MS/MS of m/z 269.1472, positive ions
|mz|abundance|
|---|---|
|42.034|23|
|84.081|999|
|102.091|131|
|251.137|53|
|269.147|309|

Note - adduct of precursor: [M+H]+
Determine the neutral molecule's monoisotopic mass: 268.1399
Formula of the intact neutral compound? C11H19F3N2O2
Give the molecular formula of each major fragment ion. 251.137 C11H18F3N2O+; 102.091 C5H12NO+; 84.081 C5H10N+
Present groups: alcohol; urea; trifluoromethyl
Tentative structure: CCC1(O)CN(C(=O)NC(C(C)C)C(F)(F)F)C1
Which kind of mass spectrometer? Orbitrap ID-X
Which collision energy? NCE 20%
